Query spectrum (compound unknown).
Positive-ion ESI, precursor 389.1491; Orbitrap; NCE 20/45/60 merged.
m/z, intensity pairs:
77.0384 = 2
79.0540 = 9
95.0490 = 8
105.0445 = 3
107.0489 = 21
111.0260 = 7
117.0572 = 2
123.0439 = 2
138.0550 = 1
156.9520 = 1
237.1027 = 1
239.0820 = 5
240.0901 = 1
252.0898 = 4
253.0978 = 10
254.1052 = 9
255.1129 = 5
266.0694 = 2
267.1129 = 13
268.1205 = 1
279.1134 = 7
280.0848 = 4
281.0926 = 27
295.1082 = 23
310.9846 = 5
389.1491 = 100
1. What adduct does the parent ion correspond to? [M+H]+
2. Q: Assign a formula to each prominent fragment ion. 295.1082 C17H15N2O3+; 281.0926 C16H13N2O3+; 267.1129 C16H15N2O2+; 254.1052 C15H14N2O2+; 253.0978 C15H13N2O2+; 107.0489 C7H7O+; 95.0490 C6H7O+; 79.0540 C6H7+
3. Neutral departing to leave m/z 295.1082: C6H6O
4. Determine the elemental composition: C23H20N2O4
5. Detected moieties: amide, methoxy, benzene ring
6. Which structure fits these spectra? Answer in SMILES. COc1ccc2oc(-c3cccc(NC(=O)COc4ccccc4)c3C)nc2c1
